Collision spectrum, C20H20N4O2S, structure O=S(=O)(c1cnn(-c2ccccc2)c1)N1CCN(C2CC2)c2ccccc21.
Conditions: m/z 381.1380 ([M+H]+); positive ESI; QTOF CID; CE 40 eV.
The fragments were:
#MZ;I
118.0648;0.044
131.0620;0.622
132.0651;0.468
132.0702;0.189
173.1088;1.000
174.1166;0.625
190.0863;0.025
279.1645;0.062
